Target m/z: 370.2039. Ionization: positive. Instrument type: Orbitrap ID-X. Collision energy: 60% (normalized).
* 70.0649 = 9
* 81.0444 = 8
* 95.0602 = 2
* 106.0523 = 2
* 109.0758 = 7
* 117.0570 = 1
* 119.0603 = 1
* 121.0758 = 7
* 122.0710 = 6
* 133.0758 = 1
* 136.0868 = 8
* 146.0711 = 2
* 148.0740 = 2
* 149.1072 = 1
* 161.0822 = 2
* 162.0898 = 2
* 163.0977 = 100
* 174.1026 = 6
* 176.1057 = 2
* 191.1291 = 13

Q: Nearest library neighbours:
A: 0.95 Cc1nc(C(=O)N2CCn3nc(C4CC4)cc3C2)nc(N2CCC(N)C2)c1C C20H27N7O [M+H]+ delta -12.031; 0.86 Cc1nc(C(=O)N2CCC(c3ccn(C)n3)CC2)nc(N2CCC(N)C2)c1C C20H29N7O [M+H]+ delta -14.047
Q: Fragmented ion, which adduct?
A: [M+H]+
Q: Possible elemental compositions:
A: C20H24FN5O (+0.4 ppm), C13H32N5O3PS (+0.7 ppm), C12H28FN7O3S (+2.1 ppm), C17H25F2N5O2 (-2.7 ppm), C17H30F3NO2S (+4.6 ppm); 22 CHNOPSFCl formulas within 5 ppm
Q: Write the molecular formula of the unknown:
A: C20H24FN5O
Q: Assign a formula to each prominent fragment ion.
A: 191.1291 C10H15N4+, 163.0977 C8H11N4+, 70.0649 C4H8N+
Q: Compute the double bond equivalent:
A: 11
Q: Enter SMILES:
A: c1(F)ccc2c(c1)CCCN2C(=O)c1nc(C)c(C)c(N2CCC(N)C2)n1
